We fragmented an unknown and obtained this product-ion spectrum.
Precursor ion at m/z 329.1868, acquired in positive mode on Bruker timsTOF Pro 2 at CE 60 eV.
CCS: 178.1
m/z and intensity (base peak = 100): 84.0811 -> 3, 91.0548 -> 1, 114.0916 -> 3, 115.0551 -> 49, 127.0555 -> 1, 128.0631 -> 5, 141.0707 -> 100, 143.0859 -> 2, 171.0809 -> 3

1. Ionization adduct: [M+H]+
2. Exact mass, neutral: 328.1787
3. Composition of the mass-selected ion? C19H25N2O3+
4. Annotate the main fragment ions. 141.0707 C11H9+; 128.0631 C10H8+; 115.0551 C9H7+; 114.0916 C6H12NO+
5. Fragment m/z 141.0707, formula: C11H9+
6. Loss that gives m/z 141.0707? C8H16N2O3
7. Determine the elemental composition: C19H24N2O3
8. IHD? 9
9. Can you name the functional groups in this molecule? amide, methoxy, tertiary amine, benzene ring, morpholine
10. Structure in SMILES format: CCN1CCOC(C(=O)NCc2c(OC)ccc3ccccc23)C1
